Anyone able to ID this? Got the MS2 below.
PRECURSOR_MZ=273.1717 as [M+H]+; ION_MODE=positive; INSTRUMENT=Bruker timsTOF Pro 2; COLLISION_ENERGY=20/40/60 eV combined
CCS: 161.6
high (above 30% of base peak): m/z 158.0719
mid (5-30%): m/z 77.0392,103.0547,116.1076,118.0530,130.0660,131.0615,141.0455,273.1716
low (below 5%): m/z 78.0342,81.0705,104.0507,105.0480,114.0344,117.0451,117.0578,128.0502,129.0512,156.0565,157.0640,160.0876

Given [M+H]+, one obtains M = 273.1717 - 1.0073 = 272.1644 Da.
11 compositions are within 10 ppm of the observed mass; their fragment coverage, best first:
C15H20N4O +2.6 ppm, 99%
C8H17FN10 +8.3 ppm, 79%
C12H21FN4O2 -1.6 ppm, 18%
C13H25N2O2P -3.5 ppm, 17%
Of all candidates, C15H20N4O explains the product ions best (+2.6 ppm, RDBE 8).
Consistent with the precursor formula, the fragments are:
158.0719 C9H8N3+, loss of C6H13NO
141.0455 C9H5N2+, loss of C6H16N2O
131.0615 C8H7N2+, loss of C7H14N2O
118.0530 C7H6N2+, loss of C8H15N2O
116.1076 C6H14NO+, loss of C9H7N3
Spectrum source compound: c1cncc(-c2n[nH]cc2CNCC2CCCOC2)c1, C15H20N4O.
